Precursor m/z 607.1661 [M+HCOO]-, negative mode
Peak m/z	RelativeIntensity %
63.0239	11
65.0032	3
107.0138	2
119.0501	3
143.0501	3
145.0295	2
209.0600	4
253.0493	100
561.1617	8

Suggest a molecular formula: C27H30O13
Fragment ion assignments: 561.1617 C27H29O13-; 253.0493 C15H9O4-; 209.0600 C14H9O2-; 65.0032 C4HO-; 63.0239 C5H3-
Which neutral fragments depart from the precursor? CH2O2 (formic acid from the adduct) to 561.1617
Which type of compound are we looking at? Flavonoid glycosides
Structure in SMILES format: CC1OC(OC2C(Oc3cc(O)c4c(=O)cc(-c5ccccc5)oc4c3)OC(CO)C(O)C2O)C(O)C(O)C1O
MS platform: Orbitrap ID-X, MSn scans merged into one pseudo-MS2
Collision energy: NCE 15/20/40/60 merged
